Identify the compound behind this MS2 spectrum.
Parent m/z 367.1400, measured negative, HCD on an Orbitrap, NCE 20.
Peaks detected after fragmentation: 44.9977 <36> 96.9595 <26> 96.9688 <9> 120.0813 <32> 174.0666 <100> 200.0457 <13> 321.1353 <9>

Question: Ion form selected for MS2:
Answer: [M+HCOO]-
Question: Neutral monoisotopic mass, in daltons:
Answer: 322.1430
Question: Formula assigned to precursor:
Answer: C19H19N4O4-
Question: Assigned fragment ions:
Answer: 200.0457 C10H6N3O2-; 174.0666 C9H8N3O-; 120.0813 C8H10N-
Question: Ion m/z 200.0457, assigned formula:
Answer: C10H6N3O2-
Question: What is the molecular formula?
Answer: C18H18N4O2
Question: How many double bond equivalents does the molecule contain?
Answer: 12
Question: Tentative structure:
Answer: c1(NC(=O)Nc2c(C)nc3ccccn3c2=O)cccc(C)c1C
